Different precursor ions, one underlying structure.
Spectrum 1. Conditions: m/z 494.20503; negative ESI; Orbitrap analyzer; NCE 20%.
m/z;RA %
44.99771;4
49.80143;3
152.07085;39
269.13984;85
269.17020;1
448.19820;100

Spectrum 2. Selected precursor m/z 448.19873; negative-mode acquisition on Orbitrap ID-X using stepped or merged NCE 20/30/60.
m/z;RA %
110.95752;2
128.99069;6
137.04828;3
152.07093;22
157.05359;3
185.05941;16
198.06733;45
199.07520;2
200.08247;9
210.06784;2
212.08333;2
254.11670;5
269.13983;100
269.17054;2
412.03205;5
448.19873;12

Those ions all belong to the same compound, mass 449.2068 from 494.20503 as [M+HCOO]-; 449.2060 from 448.19873 as [M-H]-.
{"formula": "C24H27N5O4", "fragments": "from the [M+HCOO]- precursor, 448.19820 C24H26N5O4-", "smiles": "COc1ccc(-c2ccc(N3CCN(C(=O)Nc4cc(OC)cc(OC)c4)CC3)nn2)cc1"}
